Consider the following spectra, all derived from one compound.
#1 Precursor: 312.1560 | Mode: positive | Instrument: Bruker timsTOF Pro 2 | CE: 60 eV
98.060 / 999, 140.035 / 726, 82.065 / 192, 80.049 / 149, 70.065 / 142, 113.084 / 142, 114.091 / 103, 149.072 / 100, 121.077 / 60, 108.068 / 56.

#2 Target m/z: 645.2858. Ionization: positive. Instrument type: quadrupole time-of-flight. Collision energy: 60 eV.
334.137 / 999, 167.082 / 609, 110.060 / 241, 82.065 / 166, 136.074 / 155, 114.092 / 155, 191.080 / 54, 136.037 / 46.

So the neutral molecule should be 311.1487 from 312.1560 as [M+H]+, 311.1483 from 645.2858 as [2M+Na]+.
{"formula": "C14H21N3O5", "fragments": "from the [2M+Na]+ precursor, 334.137 C14H21N3NaO5+, 167.082 C8H11N2O2+, 136.074 C6H11NNaO+, 110.060 C6H8NO+, 82.065 C5H8N+", "smiles": "CNC(=O)C1(COC)CCCN1C(=O)c1cc(COC)on1"}
